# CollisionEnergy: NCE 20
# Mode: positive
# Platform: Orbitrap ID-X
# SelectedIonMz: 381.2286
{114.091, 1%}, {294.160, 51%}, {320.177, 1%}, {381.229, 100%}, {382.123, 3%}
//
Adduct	[M+H]+
Formula	C22H28N4O2
Groups	ketone; alcohol; tertiary amine; benzene ring; piperazine; pyrimidine
Smiles	Cc1cccc(C2CC(=O)c3c(C)nc(N4CCN(CCO)CC4)nc3C2)c1
